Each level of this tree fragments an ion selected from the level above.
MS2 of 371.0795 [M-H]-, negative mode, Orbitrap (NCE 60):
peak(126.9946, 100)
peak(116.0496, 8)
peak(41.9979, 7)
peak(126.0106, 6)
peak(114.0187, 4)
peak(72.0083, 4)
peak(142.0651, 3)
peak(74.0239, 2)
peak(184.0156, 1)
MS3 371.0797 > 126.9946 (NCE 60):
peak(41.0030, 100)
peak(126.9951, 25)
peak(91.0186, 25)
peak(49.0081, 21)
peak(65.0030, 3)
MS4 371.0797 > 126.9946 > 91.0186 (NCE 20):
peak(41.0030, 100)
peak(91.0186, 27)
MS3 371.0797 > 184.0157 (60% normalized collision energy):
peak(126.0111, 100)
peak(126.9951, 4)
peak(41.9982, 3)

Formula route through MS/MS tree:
C19H16ClN2O4- -(C11H9NO2)-> C8H7ClNO2-
Formula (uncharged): C19H17ClN2O4. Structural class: Amino acids, peptides, and analogues. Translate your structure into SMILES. O=C(COc1ccc(Cl)cc1)NC(Cc1c[nH]c2ccccc12)C(=O)O.
